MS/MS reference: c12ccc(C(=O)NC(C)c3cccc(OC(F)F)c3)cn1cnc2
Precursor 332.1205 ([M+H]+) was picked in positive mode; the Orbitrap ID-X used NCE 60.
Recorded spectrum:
107.0600	100
153.0654	58
110.0596	15
162.0658	13	C8H8N3O+
80.0491	12
92.0491	10
166.0649	8
119.0600	6	C7H7N2+
65.0383	6	C5H5+
186.0722	5	C9H10F2NO+
118.0522	5	C7H6N2+
108.0440	5
